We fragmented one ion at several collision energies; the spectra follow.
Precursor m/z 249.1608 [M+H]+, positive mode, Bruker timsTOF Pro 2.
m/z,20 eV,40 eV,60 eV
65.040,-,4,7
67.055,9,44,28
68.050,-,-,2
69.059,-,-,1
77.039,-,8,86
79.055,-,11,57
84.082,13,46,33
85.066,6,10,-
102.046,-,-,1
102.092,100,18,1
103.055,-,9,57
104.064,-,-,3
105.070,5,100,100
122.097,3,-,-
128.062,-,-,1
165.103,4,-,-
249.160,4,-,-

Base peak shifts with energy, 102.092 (C5H12NO+) first, then 105.070 (C8H9+) at the top of the ramp.
Which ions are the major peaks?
105.070 C8H9+, 103.055 C8H7+, 102.092 C5H12NO+, 84.082 C5H10N+, 79.055 C6H7+, 77.039 C6H5+, 67.055 C5H7+
Deduce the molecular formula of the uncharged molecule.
C14H20N2O2
What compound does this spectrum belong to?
3-[1-(hydroxymethyl)cyclobutyl]-1-(2-phenylethyl)urea
Compound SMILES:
O=C(NCCc1ccccc1)NC1(CO)CCC1
